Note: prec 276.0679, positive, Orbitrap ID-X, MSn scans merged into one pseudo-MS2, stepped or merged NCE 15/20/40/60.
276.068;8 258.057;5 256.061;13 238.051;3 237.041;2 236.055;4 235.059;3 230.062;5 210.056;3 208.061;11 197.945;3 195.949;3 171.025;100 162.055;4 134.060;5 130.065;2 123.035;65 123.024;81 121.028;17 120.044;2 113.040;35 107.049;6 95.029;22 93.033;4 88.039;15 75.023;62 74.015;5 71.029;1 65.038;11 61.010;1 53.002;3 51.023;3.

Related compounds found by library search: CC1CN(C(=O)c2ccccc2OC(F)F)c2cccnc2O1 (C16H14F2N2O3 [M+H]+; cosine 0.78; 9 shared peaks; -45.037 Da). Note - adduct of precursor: [M+H]+. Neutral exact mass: 275.0605. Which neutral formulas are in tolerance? C8H14N5O2PS (+0.1 ppm), C11H11F2NO5 (+0.3 ppm), C14H13NO3S (-3.6 ppm); 17 CHNOPSFCl formulas within 5 ppm. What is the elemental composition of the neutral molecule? C11H11F2NO5. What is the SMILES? O=C(NC(CO)C(=O)O)c1ccccc1OC(F)F.
